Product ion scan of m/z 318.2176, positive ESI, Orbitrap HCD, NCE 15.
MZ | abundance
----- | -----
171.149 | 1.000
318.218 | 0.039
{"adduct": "[M+H]+", "formula": "C18H27N3O2", "groups": "tertiary amine, urea, benzene ring", "smiles": "Cc1ccc(NC(=O)N2CCCN(C3CCOC3)CC2)cc1C"}
